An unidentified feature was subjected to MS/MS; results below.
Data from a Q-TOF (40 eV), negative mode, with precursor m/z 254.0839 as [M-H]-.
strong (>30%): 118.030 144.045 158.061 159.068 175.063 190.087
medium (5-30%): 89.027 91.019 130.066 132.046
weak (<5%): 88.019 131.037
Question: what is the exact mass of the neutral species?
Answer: 255.0907
Question: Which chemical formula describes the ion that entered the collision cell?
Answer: C12H13FNO4-
Question: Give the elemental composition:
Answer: C12H14FNO4
Question: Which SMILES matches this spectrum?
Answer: CCC(OC)C(=O)Nc1ccc(C(=O)O)cc1F
Question: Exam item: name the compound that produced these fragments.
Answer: 3-fluoro-4-(2-methoxybutanamido)benzoic acid
